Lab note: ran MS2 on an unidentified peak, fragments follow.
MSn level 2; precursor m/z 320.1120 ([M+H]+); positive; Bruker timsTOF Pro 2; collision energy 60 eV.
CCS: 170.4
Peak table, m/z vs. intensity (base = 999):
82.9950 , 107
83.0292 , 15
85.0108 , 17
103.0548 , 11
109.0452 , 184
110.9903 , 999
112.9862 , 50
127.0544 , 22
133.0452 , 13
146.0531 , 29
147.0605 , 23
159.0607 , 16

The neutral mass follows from [M+H]+ as 320.1120 - 1.0073 = 319.1047 Da.
10 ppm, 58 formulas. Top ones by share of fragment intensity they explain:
C10H18FN7S2 -0.6 ppm, 97%
C17H18FNO2S +1.6 ppm, 100%
C14H19F2NO3S -2.0 ppm, 97%
C14H16F3NO4 +5.0 ppm, 97%
C10H15F2N7OS +6.4 ppm, 100%
The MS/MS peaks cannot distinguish C17H18FNO2S from C10H15F2N7OS. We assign C17H18FNO2S (+1.6 ppm error, RDBE 9).
Peak-by-peak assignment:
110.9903 C5H3OS+, loss of C12H16FNO
109.0452 C7H6F+, loss of C10H13NO2S; fluorobenzyl
82.9950 C4H3S+, loss of C13H16FNO2
Rough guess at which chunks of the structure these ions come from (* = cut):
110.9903 *C(=O)c1cccs1
82.9950 *c1cccs1
Answer: C17H18FNO2S, O=C(NCC1(c2ccc(F)cc2)CCOCC1)c1cccs1
